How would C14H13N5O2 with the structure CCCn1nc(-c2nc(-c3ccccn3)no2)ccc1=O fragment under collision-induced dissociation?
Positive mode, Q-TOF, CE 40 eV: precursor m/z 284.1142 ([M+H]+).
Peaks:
strong (>30%): 165.066 95.013
medium (5-30%): 123.019 121.040 120.057 95.024 79.055 78.034
weak (<5%): 105.045 81.070 77.039
CCS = 169.4
